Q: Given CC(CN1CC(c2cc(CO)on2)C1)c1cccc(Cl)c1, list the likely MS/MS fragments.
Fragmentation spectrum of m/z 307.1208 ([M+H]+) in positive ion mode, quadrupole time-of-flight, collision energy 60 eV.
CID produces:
mz <- c(89.0393, 99.0002, 125.0159)
intensity <- c(13, 9, 100)
Collision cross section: 178.7
